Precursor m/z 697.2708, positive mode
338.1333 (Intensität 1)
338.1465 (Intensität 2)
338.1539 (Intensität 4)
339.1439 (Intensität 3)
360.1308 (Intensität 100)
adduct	[2M+Na]+
formula	C17H18F3N3O
instrument	Bruker timsTOF Pro 2
collision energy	40 eV
ccs	235.8
